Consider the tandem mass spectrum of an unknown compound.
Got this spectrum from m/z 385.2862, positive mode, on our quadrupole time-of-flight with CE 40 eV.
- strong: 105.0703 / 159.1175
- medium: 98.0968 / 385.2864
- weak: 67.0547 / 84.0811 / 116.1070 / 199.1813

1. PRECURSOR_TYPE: [M+H]+
2. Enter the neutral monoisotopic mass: 384.2777
3. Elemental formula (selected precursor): C24H37N2O2+
4. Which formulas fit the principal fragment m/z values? 159.1175 C12H15+, 116.1070 C6H14NO+, 105.0703 C8H9+, 98.0968 C6H12N+, 67.0547 C5H7+
5. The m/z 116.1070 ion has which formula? C6H14NO+
6. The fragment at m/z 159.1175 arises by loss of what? C12H22N2O2
7. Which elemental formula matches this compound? C24H36N2O2
8. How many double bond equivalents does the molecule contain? 8
9. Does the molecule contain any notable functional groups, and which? amide; tertiary amine; benzene ring; piperidine; pyrrolidine
10. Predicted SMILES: Cc1ccccc1C1(C(=O)N2CCC(OCCN3CCCC3)CC2)CCCC1
11. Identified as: 1-[1-(2-methylphenyl)cyclopentanecarbonyl]-4-[2-(pyrrolidin-1-yl)ethoxy]piperidine
